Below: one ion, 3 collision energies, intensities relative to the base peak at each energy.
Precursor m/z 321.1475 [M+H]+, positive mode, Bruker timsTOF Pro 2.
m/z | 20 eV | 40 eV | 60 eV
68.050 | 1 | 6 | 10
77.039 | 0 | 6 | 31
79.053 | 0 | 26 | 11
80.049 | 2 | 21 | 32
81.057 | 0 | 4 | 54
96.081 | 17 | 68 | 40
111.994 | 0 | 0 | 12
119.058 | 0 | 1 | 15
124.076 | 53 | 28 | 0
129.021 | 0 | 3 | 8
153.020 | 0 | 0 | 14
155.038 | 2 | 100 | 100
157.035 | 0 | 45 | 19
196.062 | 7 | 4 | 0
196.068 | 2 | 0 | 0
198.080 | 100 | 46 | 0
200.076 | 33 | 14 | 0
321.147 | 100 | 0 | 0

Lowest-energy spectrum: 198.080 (C9H13ClN3+) on top. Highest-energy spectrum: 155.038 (C7H8ClN2+) on top.
FORMULA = C16H21ClN4O
SMILES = O=C(C1CC2CNCC21)N1CCN(c2ncccc2Cl)CC1
